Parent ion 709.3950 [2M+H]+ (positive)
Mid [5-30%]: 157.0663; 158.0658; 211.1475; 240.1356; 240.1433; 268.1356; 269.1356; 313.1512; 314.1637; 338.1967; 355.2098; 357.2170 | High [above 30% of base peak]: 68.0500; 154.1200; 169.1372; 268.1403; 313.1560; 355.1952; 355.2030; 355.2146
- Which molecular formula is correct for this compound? C21H26N2O3
- Precursor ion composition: C42H53N4O6+
- Report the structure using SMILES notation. CC1CN(C(=O)COc2ccc3ccccc3c2)CC1N1CCOCC1
- Instrument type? Bruker timsTOF Pro 2
- Collision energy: 60 eV
- Collision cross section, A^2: 258.9
